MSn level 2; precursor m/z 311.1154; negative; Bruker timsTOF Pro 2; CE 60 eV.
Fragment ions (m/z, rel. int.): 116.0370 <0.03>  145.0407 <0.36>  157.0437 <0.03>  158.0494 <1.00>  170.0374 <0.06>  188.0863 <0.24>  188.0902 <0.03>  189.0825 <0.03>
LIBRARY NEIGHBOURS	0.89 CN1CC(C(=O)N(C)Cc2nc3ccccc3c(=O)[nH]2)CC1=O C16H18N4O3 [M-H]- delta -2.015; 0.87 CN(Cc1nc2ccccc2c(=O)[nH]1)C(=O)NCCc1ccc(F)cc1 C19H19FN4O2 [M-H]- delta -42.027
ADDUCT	[M-H]-
CANDIDATE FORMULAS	C16H16N4O3 (+1.4 ppm), C12H21FO8 (+2.0 ppm), C16H24O2S2 (+2.9 ppm), C11H22FN2O5P (-7.6 ppm), C9H21FN6OS2 (+7.8 ppm); 40 CHNOPSFCl formulas within 10 ppm
FORMULA	C16H16N4O3
FRAGMENTS	170.0374 C9H4N3O-, 158.0494 C9H6N2O-, 145.0407 C8H5N2O-
SMILES	CN(Cc1nc2ccccc2c(=O)[nH]1)C(=O)NCc1ccco1
